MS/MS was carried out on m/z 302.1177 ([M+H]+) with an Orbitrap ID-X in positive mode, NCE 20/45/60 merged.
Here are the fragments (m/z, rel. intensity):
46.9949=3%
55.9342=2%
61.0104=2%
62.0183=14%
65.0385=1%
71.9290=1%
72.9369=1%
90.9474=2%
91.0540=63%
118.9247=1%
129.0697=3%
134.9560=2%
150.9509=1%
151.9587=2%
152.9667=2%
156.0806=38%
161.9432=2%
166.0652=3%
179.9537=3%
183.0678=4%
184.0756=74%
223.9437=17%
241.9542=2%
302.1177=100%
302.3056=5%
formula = C20H15NO2
precursor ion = C20H16NO2+
smiles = O=C(Cc1ccccc1)Nc1ccc2c(c1)oc1ccccc12
